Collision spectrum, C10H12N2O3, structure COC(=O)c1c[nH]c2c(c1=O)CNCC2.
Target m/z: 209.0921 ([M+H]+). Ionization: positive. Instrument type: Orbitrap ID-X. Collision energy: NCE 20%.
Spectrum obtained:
| m/z | rel. int. | ion |
|---|---|---|
| 148.039 | 4 | C8H6NO2+ |
| 166.050 | 25 | C8H8NO3+ |
| 177.066 | 34 | C9H9N2O2+ |
| 180.065 | 17 | C9H10NO3+ |
| 195.076 | 100 | C9H11N2O3+ |
| 209.092 | 42 | C10H13N2O3+ |
